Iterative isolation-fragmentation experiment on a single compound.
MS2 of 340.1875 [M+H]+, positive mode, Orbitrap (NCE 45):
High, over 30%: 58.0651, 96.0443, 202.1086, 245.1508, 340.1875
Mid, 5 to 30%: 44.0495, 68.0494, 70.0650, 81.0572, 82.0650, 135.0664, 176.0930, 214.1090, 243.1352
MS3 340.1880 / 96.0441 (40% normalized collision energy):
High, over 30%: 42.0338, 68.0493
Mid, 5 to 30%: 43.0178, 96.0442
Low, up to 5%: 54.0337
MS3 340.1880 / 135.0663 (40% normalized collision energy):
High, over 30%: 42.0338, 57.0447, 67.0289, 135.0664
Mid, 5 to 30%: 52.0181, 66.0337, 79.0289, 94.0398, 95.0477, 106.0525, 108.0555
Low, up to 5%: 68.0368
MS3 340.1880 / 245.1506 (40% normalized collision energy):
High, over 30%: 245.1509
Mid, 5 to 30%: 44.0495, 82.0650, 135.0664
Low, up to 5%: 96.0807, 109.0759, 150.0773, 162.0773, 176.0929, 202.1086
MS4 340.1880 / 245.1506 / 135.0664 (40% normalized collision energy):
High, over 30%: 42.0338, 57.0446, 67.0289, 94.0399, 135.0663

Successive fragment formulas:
C17H22N7O+, minus C12H16N6 gives C5H6NO+
C17H22N7O+, minus C11H15N3O gives C6H7N4+
C17H22N7O+, minus C5H5NO gives C12H17N6+, minus C6H10N2 gives C6H7N4+
FORMULA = C17H21N7O
SMILES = Cc1cc(CN2CC3CN(c4ccc5nnc(C)n5n4)CC3C2)on1
